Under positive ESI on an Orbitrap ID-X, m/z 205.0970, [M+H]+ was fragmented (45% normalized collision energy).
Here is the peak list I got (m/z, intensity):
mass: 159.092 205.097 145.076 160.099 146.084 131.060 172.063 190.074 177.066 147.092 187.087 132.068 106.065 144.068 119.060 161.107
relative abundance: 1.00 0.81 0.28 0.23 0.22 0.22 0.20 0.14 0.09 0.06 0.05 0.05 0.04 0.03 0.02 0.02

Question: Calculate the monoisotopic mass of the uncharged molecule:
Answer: 204.0899
Question: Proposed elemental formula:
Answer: C11H12N2O2
Question: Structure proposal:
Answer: CCc1nc2ccccc2n1CC(=O)O
